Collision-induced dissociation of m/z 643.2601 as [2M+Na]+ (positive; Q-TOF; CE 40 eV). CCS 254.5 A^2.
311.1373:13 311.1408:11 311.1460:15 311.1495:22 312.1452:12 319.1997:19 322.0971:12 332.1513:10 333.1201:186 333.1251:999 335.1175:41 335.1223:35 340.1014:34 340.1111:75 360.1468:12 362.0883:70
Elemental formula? C15H22N2O3S
Ion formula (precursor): C30H44N4NaO6S2+
